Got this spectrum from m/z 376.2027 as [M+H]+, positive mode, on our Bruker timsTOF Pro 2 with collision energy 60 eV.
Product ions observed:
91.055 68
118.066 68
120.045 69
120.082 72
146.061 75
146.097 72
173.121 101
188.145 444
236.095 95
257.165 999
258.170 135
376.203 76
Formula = C23H25N3O2
Smiles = Cc1nc2ccccc2c(=O)n1-c1ccc(C(=O)N2CCCC(C)CC2)cc1
